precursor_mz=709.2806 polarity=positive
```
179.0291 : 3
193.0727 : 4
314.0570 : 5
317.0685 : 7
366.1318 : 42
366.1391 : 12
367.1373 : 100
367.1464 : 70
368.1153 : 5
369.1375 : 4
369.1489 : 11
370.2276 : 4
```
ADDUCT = [2M+Na]+
FORMULA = C19H22ClN3O
SMILES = Cn1cc(CC2CCN(C(=O)C3CC3c3cccc(Cl)c3)C2)cn1
INSTRUMENT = Bruker timsTOF Pro 2
COLLISION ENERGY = 60 eV
CCS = 261.4
